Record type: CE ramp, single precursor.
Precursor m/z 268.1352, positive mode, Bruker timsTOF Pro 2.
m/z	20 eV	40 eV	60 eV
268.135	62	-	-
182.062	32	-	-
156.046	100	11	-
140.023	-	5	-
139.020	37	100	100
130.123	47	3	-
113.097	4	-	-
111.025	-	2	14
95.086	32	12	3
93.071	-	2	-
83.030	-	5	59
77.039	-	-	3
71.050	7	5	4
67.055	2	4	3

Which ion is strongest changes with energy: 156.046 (C7H7FNO2+) at the low end, 139.020 (C7H4FO2+) at the high end.
adduct	[M+H]+
fragments	182.062 C9H9FNO2+; 156.046 C7H7FNO2+; 139.020 C7H4FO2+; 130.123 C7H16NO+; 111.025 C6H4FO+; 95.086 C7H11+; 83.030 C5H4F+
formula	C14H18FNO3
smiles	C1(CC(C)NC(=O)c2c(O)cccc2F)CCCO1
